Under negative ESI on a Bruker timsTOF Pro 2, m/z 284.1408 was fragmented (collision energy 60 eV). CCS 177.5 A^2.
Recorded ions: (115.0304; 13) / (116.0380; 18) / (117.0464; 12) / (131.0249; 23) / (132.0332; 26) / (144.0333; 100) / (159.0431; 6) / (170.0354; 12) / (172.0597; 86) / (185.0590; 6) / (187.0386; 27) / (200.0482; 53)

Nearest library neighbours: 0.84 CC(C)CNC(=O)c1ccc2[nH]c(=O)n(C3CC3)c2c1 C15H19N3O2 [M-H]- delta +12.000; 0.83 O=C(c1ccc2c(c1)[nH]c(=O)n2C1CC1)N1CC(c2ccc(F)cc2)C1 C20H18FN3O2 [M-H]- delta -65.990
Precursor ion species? [M-H]-
Determine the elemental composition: C16H19N3O2
Label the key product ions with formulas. 200.0482 C10H6N3O2-, 187.0386 C9H5N3O2-, 144.0333 C8H4N2O-
How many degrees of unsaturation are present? 9
Q: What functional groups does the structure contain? amide; benzene ring; imidazole
Give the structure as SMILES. C=C(C)CCNC(=O)c1ccc2[nH]c(=O)n(C3CC3)c2c1
